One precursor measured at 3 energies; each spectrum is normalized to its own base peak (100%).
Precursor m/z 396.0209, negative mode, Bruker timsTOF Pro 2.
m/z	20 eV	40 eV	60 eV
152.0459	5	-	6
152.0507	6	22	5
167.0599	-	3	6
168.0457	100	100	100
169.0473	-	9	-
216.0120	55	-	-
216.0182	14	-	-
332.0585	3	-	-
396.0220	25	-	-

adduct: [M-H]-
fragments: 216.0120 C11H6NO2S-; 152.0507 C11H6N-
formula: C19H12ClN3O3S
smiles: O=S1(=O)c2cccc3cccc(c23)N1Cc1nc(-c2ccc(Cl)cc2)no1
